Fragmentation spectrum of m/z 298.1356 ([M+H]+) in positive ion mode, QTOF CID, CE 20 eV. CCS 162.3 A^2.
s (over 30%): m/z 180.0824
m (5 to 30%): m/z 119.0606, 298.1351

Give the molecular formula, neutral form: C17H16FN3O. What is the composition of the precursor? C17H17FN3O+. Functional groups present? amide, benzene ring, imidazole, aryl fluoride. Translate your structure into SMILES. C(CNC(=O)Cc1ccccc1F)n1cnc2ccccc21.
